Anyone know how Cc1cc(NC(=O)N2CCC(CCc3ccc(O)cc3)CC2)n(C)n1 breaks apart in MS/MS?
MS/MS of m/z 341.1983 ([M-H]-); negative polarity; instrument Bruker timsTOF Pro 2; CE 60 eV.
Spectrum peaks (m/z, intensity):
# ProductMz RelativeIntensity
95.0481 3
106.0431 70
110.0712 4
119.0503 23
121.0290 32
136.0508 7
202.1238 100
204.1396 45
